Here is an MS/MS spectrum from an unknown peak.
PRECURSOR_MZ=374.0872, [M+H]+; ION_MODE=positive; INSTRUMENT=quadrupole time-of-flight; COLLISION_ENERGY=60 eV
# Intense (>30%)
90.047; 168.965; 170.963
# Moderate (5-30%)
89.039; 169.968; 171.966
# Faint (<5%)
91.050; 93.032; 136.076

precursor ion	C18H21BrN3O+
fragments	168.965 C7H6Br+; 90.047 C7H6+; 89.039 C7H5+
formula	C18H20BrN3O
rdbe	10
name	N-[(2-bromophenyl)methyl]-N-[2-(1H-imidazol-1-yl)ethyl]cyclopent-3-ene-1-carboxamide
smiles	C1C=CCC1C(=O)N(CCn1ccnc1)Cc1ccccc1Br
